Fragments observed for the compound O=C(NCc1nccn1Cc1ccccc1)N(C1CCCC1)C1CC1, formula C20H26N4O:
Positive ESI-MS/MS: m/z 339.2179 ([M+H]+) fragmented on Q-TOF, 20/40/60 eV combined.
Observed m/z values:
over 30%: 214.0981 [C12H12N3O+]; 91.0546 [C7H7+]. 5 to 30%: 126.1282 [C8H16N+]. up to 5%: 339.2186 [C20H27N4O+]; 81.0451 [C4H5N2+]; 171.0923 [C11H11N2+].
CCS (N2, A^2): 186.1
